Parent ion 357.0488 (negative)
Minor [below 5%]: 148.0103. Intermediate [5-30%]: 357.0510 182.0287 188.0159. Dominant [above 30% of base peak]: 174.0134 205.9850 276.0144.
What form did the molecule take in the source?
[M-H]-
Neutral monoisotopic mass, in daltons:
358.0558
What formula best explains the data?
C16H14N4O2S2
What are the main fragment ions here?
205.9850 C8H4N3S2-, 182.0287 C8H8NO2S-, 174.0134 C8H4N3S-
What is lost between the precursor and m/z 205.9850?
C8H9NO2
Predicted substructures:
amide; thioether; benzene ring; furan; thiazole
Output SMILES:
CC(Sc1nnc2sc3ccccc3n12)C(=O)NCc1ccco1
Instrument:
Bruker timsTOF Pro 2
Collision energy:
20/40/60 eV combined
Collision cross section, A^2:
177.2
